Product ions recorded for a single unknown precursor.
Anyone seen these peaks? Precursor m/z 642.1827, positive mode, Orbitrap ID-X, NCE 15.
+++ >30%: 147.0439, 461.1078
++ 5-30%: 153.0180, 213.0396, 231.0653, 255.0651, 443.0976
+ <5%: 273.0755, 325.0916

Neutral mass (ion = [M+NH4]+): 642.1827 - 18.0338 = 624.1489 Da.
With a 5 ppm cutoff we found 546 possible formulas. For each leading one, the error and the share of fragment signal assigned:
C32H32O9S2 +0.2 ppm, 100%
C28H29FO15 -0.3 ppm, 100%
C31H28O14 +1.6 ppm, 100%
Tied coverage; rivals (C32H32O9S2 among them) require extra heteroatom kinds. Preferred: C31H28O14, +1.6 ppm, RDBE 18.
Interpretation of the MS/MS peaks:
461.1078 C22H21O11+, loss of C9H11NO3
443.0976 C22H19O10+, loss of C9H13NO4
273.0755 C15H13O5+, loss of C16H19NO9
255.0651 C15H11O4+, loss of C16H21NO10
231.0653 C13H11O4+, loss of C18H21NO10
213.0396 C9H9O6+, loss of C22H23NO8
153.0180 C7H5O4+, loss of C24H27NO10
147.0439 C9H7O2+, loss of C22H25NO12; coumaroyl acylium
It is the C31H28O14 compound drawn as O=C(C=Cc1ccc(O)cc1)OCC1OC(OC(=O)c2cc(O)c(O)c(O)c2)C(OC(=O)C=Cc2ccc(O)cc2)C(O)C1O.
FYI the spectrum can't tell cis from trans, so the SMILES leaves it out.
